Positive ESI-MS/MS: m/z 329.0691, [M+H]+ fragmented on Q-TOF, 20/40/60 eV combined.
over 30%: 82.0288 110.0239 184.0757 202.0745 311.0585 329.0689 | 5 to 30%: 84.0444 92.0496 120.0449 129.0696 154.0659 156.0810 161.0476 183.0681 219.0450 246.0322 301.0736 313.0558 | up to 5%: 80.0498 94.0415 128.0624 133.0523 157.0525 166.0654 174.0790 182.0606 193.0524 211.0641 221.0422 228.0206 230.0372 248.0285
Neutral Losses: H2O (water) to 311.0585
Formula: C17H13ClN2O3
Smiles: Clc1ccccc1Oc1ccccc1NC(=O)c1cc(C)no1
